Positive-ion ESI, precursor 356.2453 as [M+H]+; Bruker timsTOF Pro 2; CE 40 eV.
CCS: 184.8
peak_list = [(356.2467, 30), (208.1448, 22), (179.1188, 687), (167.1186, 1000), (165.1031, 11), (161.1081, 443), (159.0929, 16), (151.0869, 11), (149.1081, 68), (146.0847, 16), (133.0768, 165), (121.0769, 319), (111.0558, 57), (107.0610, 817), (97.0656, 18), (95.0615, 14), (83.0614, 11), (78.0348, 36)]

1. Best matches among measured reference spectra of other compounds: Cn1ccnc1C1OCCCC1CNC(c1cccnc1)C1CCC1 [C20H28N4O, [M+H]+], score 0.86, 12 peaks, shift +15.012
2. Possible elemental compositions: C17H30FN5O2 (-0.9 ppm), C20H29N5O (+2.3 ppm), C16H34FNO6 (+2.8 ppm), C17H33N5OS (-7.2 ppm), C13H34N5O4P (+9.0 ppm); 18 CHNOPSFCl formulas within 10 ppm
3. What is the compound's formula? C20H29N5O
4. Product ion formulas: 179.1188 C10H15N2O+, 167.1186 C9H15N2O+, 161.1081 C10H13N2+, 149.1081 C9H13N2+, 133.0768 C8H9N2+, 121.0769 C7H9N2+, 111.0558 C5H7N2O+, 107.0610 C6H7N2+
5. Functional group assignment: secondary amine, pyridine, piperidine, imidazole
6. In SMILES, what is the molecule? Cn1ccnc1C1OCCCC1CNC1CCN(c2ccccn2)CC1
7. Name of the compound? N-{[(2R,3S)-2-(1-methyl-1H-imidazol-2-yl)oxan-3-yl]methyl}-1-(pyridin-2-yl)piperidin-4-amine
